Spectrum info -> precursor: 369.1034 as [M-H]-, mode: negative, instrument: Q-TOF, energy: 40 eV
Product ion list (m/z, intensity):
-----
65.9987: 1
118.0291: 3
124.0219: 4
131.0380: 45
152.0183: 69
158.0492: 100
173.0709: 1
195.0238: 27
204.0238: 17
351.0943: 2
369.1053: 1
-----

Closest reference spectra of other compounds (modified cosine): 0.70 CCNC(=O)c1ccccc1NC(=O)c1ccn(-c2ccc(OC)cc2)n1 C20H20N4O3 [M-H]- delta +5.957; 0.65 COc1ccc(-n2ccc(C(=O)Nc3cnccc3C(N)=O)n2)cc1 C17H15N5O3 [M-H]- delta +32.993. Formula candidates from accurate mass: C18H18N4O3S (+1.9 ppm), C14H23FO8S (+2.5 ppm), C11H23N4O6PS (+8.3 ppm); 124 CHNOPSFCl formulas within 10 ppm. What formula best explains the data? C18H18N4O3S. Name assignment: N-(3-carbamoyl-4,5-dimethylthiophen-2-yl)-4-methoxy-1-phenyl-1H-pyrazole-3-carboxamide. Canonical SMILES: COc1cn(-c2ccccc2)nc1C(=O)Nc1sc(C)c(C)c1C(N)=O.
